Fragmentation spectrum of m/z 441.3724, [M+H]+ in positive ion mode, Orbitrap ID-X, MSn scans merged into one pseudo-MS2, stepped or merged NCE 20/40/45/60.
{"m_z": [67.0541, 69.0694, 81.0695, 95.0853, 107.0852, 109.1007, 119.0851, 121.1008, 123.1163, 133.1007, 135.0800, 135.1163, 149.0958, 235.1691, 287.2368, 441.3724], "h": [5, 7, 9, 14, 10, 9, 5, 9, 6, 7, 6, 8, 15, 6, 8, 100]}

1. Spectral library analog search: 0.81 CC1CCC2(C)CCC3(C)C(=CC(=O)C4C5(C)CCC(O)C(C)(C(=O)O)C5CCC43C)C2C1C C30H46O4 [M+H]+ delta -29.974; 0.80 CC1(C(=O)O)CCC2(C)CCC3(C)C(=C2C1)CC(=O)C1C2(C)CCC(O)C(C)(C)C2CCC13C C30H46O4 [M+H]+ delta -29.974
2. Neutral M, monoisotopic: 440.3654
3. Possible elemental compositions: C30H48O2 (-0.7 ppm), C25H49ClN4 (+1.2 ppm), C23H45FN6O (+2.8 ppm), C27H49FO3 (-3.3 ppm); 8 CHNOPSFCl formulas within 5 ppm
4. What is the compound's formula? C30H48O2
5. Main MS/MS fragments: 287.2368 C20H31O+; 149.0958 C10H13O+; 135.1163 C10H15+; 121.1008 C9H13+; 109.1007 C8H13+; 107.0852 C8H11+; 95.0853 C7H11+; 81.0695 C6H9+
6. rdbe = 7
7. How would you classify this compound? Prenol lipids
8. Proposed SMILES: CC12CCC3(C)CCC(C)C(C)C3C1=CC(=O)C1C3(C)CCC(O)C(C)(C)C3CCC12C
9. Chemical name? neoilexonol
